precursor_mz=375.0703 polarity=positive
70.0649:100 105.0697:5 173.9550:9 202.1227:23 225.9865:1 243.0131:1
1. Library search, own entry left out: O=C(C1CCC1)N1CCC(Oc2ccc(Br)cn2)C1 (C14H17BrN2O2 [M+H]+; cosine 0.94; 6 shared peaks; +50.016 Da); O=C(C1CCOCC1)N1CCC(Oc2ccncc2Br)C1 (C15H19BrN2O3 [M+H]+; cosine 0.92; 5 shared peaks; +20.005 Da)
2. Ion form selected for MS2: [M+H]+
3. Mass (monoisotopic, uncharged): 374.0630
4. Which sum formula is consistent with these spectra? C18H19BrN2O2
5. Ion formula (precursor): C18H20BrN2O2+
6. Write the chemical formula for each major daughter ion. 202.1227 C13H16NO+; 173.9550 C5H5BrNO+; 105.0697 C8H9+; 70.0649 C4H8N+
7. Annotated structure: Cc1cccc(CC(=O)N2CCC(Oc3ncccc3Br)C2)c1
8. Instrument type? Orbitrap ID-X
9. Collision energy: NCE 30
